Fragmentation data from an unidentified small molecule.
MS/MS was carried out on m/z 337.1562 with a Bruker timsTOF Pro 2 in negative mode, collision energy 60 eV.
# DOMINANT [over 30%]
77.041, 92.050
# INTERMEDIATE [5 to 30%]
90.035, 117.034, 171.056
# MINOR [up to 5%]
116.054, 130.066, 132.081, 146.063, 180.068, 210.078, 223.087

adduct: [M-H]-
neutral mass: 338.1630
precursor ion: C20H21N2O3-
formula: C20H22N2O3
smiles: Cc1nc(C(=O)N(Cc2ccccc2)C(C)C2CC2)ccc1C(=O)O
name: 6-[benzyl(1-cyclopropylethyl)carbamoyl]-2-methylpyridine-3-carboxylic acid
